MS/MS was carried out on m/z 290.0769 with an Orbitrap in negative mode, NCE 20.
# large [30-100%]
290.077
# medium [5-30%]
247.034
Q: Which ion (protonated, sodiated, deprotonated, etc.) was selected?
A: [M-H]-
Q: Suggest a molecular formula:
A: C14H14FN3OS
Q: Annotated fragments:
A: 247.034 C12H8FN2OS-
Q: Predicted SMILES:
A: CN1CCc2nc(NC(=O)c3cccc(F)c3)sc2C1
Q: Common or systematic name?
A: 3-FLUORO-N-{5-METHYL-4H,5H,6H,7H-[1,3]THIAZOLO[5,4-C]PYRIDIN-2-YL}BENZAMIDE
